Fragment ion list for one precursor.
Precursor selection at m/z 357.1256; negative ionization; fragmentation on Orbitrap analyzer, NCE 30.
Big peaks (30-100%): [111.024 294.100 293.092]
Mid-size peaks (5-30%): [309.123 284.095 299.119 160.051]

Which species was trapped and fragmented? [M-H]-
MolecularFormula: C19H19FN2O4
Predicted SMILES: COc1ccc(NC(=O)COc2ccccc2F)cc1N1CCCC1=O
